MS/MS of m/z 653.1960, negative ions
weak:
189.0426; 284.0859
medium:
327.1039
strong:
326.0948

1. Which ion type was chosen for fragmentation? [2M-H]-
2. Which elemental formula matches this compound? C17H14FN3O3
3. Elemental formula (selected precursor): C34H27F2N6O6-
4. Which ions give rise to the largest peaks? 326.0948 C17H13FN3O3-
5. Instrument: Bruker timsTOF Pro 2
6. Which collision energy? 40 eV
7. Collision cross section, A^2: 250.9
